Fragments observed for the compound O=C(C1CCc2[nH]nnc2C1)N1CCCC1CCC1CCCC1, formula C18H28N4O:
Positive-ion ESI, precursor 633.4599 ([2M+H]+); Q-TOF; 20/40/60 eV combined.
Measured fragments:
BIG PEAKS [> 30 %] | 289.228 317.234
SMALL PEAKS [≤ 5 %] | 98.060 168.174
Ion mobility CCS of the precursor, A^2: 264.1
